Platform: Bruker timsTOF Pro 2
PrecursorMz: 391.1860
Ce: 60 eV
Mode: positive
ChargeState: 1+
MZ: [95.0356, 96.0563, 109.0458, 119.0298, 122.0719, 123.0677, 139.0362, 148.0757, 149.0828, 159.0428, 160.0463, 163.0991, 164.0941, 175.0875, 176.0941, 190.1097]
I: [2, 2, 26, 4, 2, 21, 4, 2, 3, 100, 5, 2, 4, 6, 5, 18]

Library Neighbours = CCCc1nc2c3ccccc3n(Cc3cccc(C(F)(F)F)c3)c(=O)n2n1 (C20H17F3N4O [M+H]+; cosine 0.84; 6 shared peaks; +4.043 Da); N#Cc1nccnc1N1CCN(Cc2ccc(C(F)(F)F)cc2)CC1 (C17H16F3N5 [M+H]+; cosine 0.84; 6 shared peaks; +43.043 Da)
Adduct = [M+H]+
Formula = C19H21F3N6
Precursor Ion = C19H22F3N6+
Fragments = 190.1097 C9H12N5+, 176.0941 C8H10N5+, 175.0875 C8H9N5+, 164.0941 C7H10N5+, 159.0428 C8H6F3+, 139.0362 C8H5F2+, 119.0298 C8H4F+, 109.0458 C7H6F+
Smiles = CCc1cc(N2CCN(Cc3cccc(C(F)(F)F)c3)CC2)n2ncnc2n1
